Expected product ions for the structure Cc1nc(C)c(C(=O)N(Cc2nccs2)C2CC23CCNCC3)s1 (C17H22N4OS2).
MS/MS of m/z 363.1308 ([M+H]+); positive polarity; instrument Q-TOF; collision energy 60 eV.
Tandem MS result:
    70.996=36
    98.006=5
    112.022=100
    140.017=61
